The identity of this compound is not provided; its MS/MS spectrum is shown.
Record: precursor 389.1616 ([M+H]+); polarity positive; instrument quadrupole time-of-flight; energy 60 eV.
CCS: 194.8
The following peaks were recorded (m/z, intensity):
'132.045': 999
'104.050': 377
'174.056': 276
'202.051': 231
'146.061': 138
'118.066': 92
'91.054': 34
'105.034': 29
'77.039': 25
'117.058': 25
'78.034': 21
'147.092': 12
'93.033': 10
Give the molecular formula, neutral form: C22H20N4O3. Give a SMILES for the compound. Cc1ccc(-n2nc(C)cc2NC(=O)c2cccc(N3C(=O)CCC3=O)c2)cc1.
